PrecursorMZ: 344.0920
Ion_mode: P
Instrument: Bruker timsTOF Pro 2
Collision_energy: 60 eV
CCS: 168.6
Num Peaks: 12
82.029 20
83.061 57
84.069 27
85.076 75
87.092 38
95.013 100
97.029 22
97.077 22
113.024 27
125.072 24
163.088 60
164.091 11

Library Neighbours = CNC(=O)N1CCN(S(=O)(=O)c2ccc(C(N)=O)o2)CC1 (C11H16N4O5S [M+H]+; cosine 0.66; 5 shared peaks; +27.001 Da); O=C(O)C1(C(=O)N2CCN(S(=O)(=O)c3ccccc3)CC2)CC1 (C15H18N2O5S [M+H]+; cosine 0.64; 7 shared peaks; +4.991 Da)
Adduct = [M+H]+
Candidate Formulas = C18H14FNO5 (-2.6 ppm), C13H17N3O6S (+2.7 ppm), C16H13F4NO3 (+4.6 ppm); 88 CHNOPSFCl formulas within 10 ppm
Formula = C13H17N3O6S
Rdbe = 7
Smiles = O=C(O)C1(C(=O)N2CCN(S(=O)(=O)Cc3ccon3)CC2)CC1
